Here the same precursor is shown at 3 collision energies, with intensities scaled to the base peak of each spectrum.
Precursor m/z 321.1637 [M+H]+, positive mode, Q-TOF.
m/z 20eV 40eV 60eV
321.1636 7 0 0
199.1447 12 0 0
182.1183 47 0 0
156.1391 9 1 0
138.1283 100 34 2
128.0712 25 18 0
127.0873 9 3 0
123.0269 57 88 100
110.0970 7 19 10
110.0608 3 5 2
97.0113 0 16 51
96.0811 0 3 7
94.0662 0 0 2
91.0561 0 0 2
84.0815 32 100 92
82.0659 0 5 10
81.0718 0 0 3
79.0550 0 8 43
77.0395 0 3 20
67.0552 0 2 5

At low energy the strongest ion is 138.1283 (C9H16N+), but at high energy 123.0269 (C7H7S+) outgrows it.
{"fragments": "199.1447 C10H19N2O2+; 182.1183 C10H16NO2+; 138.1283 C9H16N+; 128.0712 C6H10NO2+; 123.0269 C7H7S+; 110.0970 C7H12N+; 97.0113 C5H5S+; 84.0815 C5H10N+", "formula": "C17H24N2O2S", "smiles": "O=C(NC1CC1c1ccsc1)N1CCC(OC2CCC2)CC1"}
